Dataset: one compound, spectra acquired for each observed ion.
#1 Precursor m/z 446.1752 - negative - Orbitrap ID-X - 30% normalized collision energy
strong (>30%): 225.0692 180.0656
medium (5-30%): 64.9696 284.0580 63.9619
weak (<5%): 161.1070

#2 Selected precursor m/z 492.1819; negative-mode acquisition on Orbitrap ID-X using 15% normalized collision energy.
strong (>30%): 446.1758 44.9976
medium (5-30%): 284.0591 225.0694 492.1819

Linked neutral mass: 447.1825 from 446.1752 as [M-H]-; 447.1837 from 492.1819 as [M+HCOO]-
FORMULA	C22H29N3O5S
FRAGMENTS	from the [M-H]- precursor, 225.0692 C10H13N2O2S-; 64.9696 HO2S-; 63.9619 O2S-
SMILES	COc1cc(OC)cc(C(=O)NCCCS(=O)(=O)N2CCN(c3ccccc3)CC2)c1
